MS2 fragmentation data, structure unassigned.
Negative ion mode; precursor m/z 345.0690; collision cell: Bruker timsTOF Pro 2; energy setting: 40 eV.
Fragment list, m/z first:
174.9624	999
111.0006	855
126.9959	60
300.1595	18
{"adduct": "[M-H]-", "formula": "C14H19ClN2O4S", "smiles": "CC(C)=CCNC(=O)C(CO)NS(=O)(=O)c1ccc(Cl)cc1"}
